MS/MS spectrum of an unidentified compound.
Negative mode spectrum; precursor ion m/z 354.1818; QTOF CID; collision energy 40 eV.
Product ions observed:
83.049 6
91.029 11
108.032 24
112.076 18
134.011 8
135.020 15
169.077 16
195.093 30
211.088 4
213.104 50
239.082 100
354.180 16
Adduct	[M-H]-
Neutral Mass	355.1896
Precursor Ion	C20H24N3O3-
Fragments	239.082 C14H11N2O2-, 213.104 C13H13N2O-, 195.093 C13H11N2-, 112.076 C6H10NO-, 108.032 C5H4N2O-
Formula	C20H25N3O3
Rdbe	10
Smiles	Cc1ccc(Oc2ccc(NC(=O)N3CCC(O)C(C)C3)cn2)cc1C
